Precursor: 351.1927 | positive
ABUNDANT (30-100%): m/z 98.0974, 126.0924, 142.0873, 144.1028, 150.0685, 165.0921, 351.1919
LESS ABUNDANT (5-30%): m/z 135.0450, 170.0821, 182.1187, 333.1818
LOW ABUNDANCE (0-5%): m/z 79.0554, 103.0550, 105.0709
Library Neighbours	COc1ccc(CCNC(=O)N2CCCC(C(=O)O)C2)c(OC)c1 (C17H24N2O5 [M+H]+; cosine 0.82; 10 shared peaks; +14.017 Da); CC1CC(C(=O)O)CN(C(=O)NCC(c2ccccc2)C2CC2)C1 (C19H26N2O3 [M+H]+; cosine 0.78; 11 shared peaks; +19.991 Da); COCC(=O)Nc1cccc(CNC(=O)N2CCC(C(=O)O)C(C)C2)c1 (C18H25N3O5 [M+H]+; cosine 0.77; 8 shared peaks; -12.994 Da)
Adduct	[M+H]+
Formula	C18H26N2O5
Fragments	333.1818 C18H25N2O4+, 165.0921 C10H13O2+, 150.0685 C9H10O2+, 144.1028 C7H14NO2+, 142.0873 C7H12NO2+, 135.0450 C8H7O2+, 126.0924 C7H12NO+, 98.0974 C6H12N+
Groups	carboxylic acid, methoxy, urea, benzene ring, piperidine
Smiles	COc1ccc(OC)c(CCNC(=O)N2CCC(C)C(C(=O)O)C2)c1
Name	1-{[2-(2,5-dimethoxyphenyl)ethyl]carbamoyl}-4-methylpiperidine-3-carboxylic acid
Instrument	Bruker timsTOF Pro 2
Collision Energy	20/40/60 eV combined
